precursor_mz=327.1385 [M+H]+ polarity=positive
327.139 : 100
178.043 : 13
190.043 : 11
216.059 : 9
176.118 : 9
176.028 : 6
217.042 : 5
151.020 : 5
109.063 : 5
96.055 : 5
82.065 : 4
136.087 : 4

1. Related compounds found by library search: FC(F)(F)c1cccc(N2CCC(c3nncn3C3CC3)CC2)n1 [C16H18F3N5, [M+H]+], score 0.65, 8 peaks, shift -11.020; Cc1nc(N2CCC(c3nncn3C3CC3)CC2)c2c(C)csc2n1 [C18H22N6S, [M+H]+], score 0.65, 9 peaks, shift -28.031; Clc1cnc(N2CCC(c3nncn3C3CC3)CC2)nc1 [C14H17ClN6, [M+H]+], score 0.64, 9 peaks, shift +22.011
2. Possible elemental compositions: C16H18N6S (-0.4 ppm), C14H20FN4O2P (+1.3 ppm), C23H18O2 (+1.7 ppm); 29 CHNOPSFCl formulas within 5 ppm
3. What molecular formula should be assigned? C16H18N6S
4. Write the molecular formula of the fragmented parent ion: C16H19N6S+
5. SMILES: c1nc(N2CCC(c3nncn3C3CC3)CC2)c2ccsc2n1
6. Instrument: Orbitrap ID-X
7. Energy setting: stepped or merged NCE 20/45/60
